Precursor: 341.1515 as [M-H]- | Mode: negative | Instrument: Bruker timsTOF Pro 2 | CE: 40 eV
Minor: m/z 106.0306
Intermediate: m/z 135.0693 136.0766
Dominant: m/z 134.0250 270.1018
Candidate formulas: C14H25F3N2O2S (-0.3 ppm), C19H22N2O4 (+2.4 ppm), C9H20F6N6O (-4.4 ppm), C10H27N6O3PS (-4.4 ppm); 56 CHNOPSFCl formulas within 10 ppm
What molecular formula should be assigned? C19H22N2O4
Which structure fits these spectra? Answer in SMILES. CCCc1cc(C(=O)Nc2ccc(OC3CCOC3)cc2)cc(=O)[nH]1
